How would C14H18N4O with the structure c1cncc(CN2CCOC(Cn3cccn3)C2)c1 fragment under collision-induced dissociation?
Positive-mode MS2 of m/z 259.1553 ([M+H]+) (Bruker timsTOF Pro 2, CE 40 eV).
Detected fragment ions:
65.039 69 C5H5+
80.050 57 C5H6N+
81.045 38 C4H5N2+
92.050 999 C6H6N+
94.066 817 C6H8N+
98.061 221 C5H8NO+
107.061 181 C6H7N2+
112.076 49 C6H10NO+
125.072 465 C6H9N2O+
CCS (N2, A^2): 153.7
